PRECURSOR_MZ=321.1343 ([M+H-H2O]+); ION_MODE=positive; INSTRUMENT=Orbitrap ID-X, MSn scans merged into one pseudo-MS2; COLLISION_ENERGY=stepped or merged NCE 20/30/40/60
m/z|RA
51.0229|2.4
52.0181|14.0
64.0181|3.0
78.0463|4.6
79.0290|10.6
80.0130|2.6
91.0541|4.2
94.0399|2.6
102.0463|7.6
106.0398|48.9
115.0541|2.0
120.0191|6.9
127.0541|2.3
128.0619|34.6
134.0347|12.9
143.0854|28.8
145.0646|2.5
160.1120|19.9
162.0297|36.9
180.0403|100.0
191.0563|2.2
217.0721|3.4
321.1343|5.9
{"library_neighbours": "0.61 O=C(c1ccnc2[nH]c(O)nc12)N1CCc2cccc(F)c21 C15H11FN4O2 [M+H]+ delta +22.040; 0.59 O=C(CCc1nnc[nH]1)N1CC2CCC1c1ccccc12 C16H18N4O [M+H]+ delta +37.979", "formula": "C18H18N4O3", "precursor_ion": "C18H17N4O2+", "fragments": "162.0297 C7H4N3O2+; 160.1120 C11H14N+; 143.0854 C11H11+; 134.0347 C6H4N3O+; 128.0619 C10H8+; 106.0398 C5H4N3+; 102.0463 C8H6+; 78.0463 C6H6+", "diagnostic_ions": "91.0541 = benzyl/tropylium", "rdbe": "12", "smiles": "[nH]1cc(C(=O)NCC2(C(O)c3ccccc3)CC2)c2nccc(=O)n12", "name": "N-({1-[hydroxy(phenyl)methyl]cyclopropyl}methyl)-7-oxo-4H,7H-pyrazolo[1,5-a]pyrimidine-3-carboxamide"}
